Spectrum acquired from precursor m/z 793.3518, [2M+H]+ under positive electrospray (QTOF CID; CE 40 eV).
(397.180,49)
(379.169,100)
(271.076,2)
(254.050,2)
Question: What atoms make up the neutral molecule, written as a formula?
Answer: C19H28N2O5S
Question: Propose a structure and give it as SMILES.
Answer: c1cc(C(=O)N2CCC(O)(CCC)CC2)ccc1S(=O)(=O)CC(=O)N(C)C
